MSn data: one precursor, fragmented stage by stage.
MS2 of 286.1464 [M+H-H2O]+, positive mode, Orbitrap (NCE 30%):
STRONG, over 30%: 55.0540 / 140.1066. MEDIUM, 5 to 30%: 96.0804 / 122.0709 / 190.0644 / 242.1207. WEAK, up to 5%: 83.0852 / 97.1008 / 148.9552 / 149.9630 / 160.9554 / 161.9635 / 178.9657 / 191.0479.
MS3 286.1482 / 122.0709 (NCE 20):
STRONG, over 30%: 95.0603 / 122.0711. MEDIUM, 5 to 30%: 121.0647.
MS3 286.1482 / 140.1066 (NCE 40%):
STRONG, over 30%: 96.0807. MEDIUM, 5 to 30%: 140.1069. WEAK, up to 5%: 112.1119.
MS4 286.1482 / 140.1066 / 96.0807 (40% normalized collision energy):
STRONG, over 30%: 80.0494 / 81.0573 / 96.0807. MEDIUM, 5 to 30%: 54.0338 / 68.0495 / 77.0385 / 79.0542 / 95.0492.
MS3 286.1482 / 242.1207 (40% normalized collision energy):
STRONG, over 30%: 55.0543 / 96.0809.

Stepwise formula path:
C14H24NO3S+, minus C6H10O2S gives C8H14NO+, minus C2H4O gives C6H10N+
C14H24NO3S+, minus C2H4O gives C12H20NO2S+
Q: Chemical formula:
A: C14H25NO4S
Q: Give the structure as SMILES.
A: O=C(O)CCC1CCCN(S(=O)(=O)CCC2CCC2)C1
